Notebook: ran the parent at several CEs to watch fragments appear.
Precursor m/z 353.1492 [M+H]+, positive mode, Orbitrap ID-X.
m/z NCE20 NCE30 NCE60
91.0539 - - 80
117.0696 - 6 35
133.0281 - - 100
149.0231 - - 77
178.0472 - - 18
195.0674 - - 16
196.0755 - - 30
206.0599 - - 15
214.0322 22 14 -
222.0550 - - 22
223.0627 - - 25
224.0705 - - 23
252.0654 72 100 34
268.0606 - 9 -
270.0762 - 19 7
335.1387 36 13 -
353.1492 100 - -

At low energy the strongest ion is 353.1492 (C20H21N2O4+), but at high energy 133.0281 (C8H5O2+) outgrows it.
Q: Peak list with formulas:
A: 335.1387 C20H19N2O3+; 270.0762 C15H12NO4+; 252.0654 C15H10NO3+; 224.0705 C14H10NO2+; 223.0627 C14H9NO2+; 222.0550 C14H8NO2+; 206.0599 C14H8NO+; 196.0755 C13H10NO+
Q: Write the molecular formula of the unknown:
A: C20H20N2O4
Q: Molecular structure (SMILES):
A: O=C(c1cccc(NC(=O)c2cccc(C(=O)O)c2)c1)N1CCCCC1
